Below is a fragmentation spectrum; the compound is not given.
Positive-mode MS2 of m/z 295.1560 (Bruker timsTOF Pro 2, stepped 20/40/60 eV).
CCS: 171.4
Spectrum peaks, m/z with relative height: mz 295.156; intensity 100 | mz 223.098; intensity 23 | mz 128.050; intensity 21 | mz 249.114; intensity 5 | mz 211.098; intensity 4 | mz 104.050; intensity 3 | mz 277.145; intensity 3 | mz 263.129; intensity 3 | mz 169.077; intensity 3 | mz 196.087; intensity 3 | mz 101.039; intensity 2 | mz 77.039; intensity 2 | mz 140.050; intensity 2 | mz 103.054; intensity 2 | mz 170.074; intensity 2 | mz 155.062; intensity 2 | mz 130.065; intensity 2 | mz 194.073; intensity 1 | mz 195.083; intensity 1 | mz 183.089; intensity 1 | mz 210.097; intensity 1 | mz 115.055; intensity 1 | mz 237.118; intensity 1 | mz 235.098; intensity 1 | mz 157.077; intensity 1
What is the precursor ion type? [M+H]+
Give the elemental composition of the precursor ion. C17H19N4O+
Formula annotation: C17H18N4O
Total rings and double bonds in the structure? 11
Anyone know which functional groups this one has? alcohol, aniline nitrogen, benzene ring, pyrrolidine, pyrazole, pyrimidine
SMILES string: N1(c2cc(-c3ccccc3)nc3ccnn23)CCC(CO)C1
